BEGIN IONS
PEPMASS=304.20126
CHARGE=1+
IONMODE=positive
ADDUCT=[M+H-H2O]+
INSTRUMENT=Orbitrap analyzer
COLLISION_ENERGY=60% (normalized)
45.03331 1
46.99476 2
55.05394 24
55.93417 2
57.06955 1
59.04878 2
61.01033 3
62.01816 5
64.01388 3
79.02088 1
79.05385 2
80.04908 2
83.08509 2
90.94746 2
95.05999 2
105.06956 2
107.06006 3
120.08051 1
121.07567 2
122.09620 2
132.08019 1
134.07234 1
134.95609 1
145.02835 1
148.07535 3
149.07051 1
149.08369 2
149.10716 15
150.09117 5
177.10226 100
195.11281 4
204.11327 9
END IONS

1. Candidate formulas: C17H27N3O3 (-2.2 ppm), C10H24FN9O2 (+2.6 ppm), C10H27N9OS (-4.3 ppm); 7 CHNOPSFCl formulas within 5 ppm
2. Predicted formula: C17H27N3O3
3. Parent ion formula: C17H26N3O2+
4. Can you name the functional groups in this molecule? amide, alcohol
5. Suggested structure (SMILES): CCC(C)C(CO)NC(=O)Cn1nc2c(cc1=O)CCCCC2
